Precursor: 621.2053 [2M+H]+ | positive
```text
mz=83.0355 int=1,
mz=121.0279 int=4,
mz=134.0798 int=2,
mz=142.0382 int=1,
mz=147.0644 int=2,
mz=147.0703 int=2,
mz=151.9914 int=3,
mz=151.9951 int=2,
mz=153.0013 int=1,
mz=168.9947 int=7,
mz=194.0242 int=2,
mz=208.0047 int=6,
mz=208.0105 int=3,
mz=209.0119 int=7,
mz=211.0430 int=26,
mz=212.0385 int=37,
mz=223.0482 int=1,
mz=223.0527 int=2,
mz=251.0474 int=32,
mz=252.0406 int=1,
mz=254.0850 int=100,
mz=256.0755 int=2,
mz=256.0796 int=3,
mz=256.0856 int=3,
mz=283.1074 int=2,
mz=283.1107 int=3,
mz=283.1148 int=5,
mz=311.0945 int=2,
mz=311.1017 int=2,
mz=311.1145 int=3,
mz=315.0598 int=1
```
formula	C14H18N2O4S
fragments	254.0850 C12H16NO3S+, 212.0385 C9H10NO3S+, 211.0430 C10H11O3S+, 168.9947 C7H5O3S+
smiles	C(C)(C)S(=O)(=O)c1ccc(C(=O)N2CCNC(=O)C2)cc1
instrument	Bruker timsTOF Pro 2
collision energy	60 eV
ccs	229.4
